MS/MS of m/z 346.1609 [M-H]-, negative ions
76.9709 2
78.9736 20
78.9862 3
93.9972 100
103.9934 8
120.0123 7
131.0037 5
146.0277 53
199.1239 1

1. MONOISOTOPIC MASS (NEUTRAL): 347.1679
2. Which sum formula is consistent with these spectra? C15H26FN3O3S
3. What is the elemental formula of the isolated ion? C15H25FN3O3S-
4. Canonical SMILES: CS(=O)(=O)NC1CC(NC(=O)N2C3CCC2CC(CCF)C3)C1
5. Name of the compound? 3-(2-fluoroethyl)-N-(3-methanesulfonamidocyclobutyl)-8-azabicyclo[3.2.1]octane-8-carboxamide
6. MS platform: Bruker timsTOF Pro 2
7. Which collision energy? 40 eV
8. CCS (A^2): 178.1
